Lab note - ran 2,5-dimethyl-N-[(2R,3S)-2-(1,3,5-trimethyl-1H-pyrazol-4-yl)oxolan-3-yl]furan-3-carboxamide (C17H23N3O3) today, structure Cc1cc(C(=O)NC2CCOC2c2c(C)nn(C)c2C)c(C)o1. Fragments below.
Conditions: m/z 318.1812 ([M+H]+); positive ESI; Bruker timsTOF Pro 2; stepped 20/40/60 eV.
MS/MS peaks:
(81.035 0.044) [C5H5O+], (111.093 0.046) [C6H11N2+], (123.045 1.000) [C7H7O2+], (178.135 0.135) [C10H16N3+], (179.128 0.032), (208.097 0.292) [C11H14NO3+], (318.182 0.101) [C17H24N3O3+]
